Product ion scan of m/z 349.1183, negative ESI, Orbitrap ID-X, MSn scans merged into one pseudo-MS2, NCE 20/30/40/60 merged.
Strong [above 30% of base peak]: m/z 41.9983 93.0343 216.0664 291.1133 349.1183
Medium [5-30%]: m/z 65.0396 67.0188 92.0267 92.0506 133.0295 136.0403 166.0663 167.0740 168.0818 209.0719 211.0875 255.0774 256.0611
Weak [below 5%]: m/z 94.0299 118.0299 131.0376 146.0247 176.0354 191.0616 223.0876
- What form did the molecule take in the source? [M-H]-
- Exact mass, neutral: 350.1267
- Which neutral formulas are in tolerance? C20H18N2O4 (-3.1 ppm), C14H23ClN2O6 (+3.2 ppm), C18H17F3N2O2 (+3.9 ppm); 41 CHNOPSFCl formulas within 5 ppm
- What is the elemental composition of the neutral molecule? C20H18N2O4
- What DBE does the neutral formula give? 13
- Write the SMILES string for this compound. c1(CNC(=O)c2cccc(NC(=O)COc3ccccc3)c2)ccco1
